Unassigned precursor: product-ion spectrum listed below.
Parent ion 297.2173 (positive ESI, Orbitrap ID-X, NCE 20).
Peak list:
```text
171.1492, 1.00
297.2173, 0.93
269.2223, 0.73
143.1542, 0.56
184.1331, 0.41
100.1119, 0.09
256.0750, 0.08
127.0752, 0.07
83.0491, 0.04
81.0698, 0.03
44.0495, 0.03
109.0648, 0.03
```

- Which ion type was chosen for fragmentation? [M+H]+
- Elemental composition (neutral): C16H28N2O3
- What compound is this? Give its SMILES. CC(C)CC1C(=O)NCCCN1C(=O)CCC1CCOC1
